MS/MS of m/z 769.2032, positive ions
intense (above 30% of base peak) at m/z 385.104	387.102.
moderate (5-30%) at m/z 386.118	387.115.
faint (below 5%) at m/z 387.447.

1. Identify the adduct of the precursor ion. [2M+H]+
2. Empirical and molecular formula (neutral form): C17H16ClF3N4O
3. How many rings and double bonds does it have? 10
4. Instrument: Bruker timsTOF Pro 2
5. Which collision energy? 40 eV
6. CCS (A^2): 249.0
